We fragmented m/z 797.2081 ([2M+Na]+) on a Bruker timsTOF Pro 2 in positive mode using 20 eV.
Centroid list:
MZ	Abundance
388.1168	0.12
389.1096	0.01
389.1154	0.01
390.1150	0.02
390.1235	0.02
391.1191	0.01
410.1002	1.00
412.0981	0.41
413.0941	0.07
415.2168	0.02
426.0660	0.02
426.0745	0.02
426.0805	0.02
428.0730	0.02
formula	C18H18ClN5O3
